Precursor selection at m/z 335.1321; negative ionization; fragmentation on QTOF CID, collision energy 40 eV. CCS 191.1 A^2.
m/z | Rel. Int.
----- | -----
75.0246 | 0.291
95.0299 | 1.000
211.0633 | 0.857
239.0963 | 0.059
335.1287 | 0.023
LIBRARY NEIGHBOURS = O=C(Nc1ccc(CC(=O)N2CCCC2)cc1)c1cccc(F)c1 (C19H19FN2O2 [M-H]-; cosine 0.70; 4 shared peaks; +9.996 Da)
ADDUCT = [M-H]-
NEUTRAL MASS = 336.1386
CANDIDATE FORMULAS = C11H19ClF2N8 (+1.3 ppm), C19H17FN4O (+2.2 ppm), C20H26Cl2 (-5.3 ppm), C22H16N4 (+5.6 ppm), C17H27Cl2FO (-8.7 ppm); 57 CHNOPSFCl formulas within 10 ppm
FORMULA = C19H17FN4O
FRAGMENTS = 211.0633 C11H7N4O-, 95.0299 C6H4F-, 75.0246 C6H3-
GROUPS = amide, benzene ring, aryl fluoride
SMILES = O=C(Nc1ccc(-c2nnc3n2CCCC3)cc1)c1ccccc1F
